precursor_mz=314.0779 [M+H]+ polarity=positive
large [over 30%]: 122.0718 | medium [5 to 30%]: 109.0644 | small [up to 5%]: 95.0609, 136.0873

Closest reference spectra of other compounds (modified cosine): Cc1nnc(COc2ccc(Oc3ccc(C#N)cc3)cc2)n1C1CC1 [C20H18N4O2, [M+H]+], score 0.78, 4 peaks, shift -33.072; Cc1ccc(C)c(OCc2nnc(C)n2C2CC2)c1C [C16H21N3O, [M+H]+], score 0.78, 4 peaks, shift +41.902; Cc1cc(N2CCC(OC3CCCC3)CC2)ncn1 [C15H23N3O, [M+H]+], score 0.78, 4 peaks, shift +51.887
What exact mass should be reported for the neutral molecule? 313.0697
Elemental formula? C13H13F2N3O2S
Fragment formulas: 122.0718 C6H8N3+
Canonical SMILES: CCN(c1ccc(C)nn1)S(=O)(=O)c1ccc(F)c(F)c1
MS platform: Bruker timsTOF Pro 2
CE: 40 eV
Collision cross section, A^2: 164.8
